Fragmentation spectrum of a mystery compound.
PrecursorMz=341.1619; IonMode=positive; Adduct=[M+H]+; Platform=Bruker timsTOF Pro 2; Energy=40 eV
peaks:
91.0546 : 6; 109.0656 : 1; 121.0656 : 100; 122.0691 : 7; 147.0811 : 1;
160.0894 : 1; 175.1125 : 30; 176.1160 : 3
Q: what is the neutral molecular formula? C18H20N4O3
Proposed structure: COc1cccc(C2(c3nc(Cc4noc(C)n4)no3)CCCC2)c1
What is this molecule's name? 5-[1-(3-methoxyphenyl)cyclopentyl]-3-[(5-methyl-1,2,4-oxadiazol-3-yl)methyl]-1,2,4-oxadiazole
